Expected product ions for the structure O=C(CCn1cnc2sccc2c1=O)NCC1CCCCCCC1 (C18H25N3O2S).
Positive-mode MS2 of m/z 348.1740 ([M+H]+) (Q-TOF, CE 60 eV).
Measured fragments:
strong (>30%): 153.012 [C6H5N2OS+]
medium (5-30%): 135.002 [C6H3N2S+] 126.001 83.085 [C6H11+] 72.044 [C3H6NO+] 69.070 [C5H9+]
weak (<5%): 110.006
Collision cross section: 191.4
